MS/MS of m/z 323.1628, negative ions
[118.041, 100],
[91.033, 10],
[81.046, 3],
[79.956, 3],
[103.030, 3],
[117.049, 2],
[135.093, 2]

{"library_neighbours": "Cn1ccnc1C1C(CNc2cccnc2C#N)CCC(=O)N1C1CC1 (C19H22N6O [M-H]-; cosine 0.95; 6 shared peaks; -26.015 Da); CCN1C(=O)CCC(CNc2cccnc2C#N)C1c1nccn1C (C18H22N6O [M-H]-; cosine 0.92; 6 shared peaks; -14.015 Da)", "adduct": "[M-H]-", "neutral_mass": "324.1699", "formula": "C17H20N6O", "smiles": "CN1C(=O)CCC(CNc2cnccc2C#N)C1c1nccn1C", "instrument": "Bruker timsTOF Pro 2", "collision_energy": "60 eV", "ccs": "177.0"}
